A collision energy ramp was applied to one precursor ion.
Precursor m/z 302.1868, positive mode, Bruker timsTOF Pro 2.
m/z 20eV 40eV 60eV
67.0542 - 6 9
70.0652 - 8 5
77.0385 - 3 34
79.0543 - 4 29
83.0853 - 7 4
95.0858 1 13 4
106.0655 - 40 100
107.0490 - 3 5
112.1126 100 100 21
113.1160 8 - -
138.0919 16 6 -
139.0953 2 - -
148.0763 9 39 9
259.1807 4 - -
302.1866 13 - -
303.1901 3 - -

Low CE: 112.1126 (C7H14N+) most intense. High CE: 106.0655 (C7H8N+) most intense.
{"adduct": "[M+H]+", "formula": "C17H23N3O2", "smiles": "C=CC1CCN(C(=O)NCc2cccc(NC(C)=O)c2)CC1"}
